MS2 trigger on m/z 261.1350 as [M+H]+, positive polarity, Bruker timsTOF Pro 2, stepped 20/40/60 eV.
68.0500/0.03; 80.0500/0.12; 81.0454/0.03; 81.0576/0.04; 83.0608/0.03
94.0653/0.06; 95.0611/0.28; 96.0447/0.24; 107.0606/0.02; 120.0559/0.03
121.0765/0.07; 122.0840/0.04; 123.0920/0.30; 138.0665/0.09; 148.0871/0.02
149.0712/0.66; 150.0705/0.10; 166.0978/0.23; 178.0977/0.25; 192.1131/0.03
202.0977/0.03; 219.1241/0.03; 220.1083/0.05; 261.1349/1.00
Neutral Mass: 260.1273
Formula: C13H16N4O2
Precursor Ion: C13H17N4O2+
Fragments: 178.0977 C9H12N3O+, 149.0712 C8H9N2O+, 123.0920 C7H11N2+, 96.0447 C5H6NO+, 95.0611 C5H7N2+
Rdbe: 8
Groups: amide, pyrazole
Smiles: Cc1cc(CNC(=O)c2cc(C3CC3)n(C)n2)on1
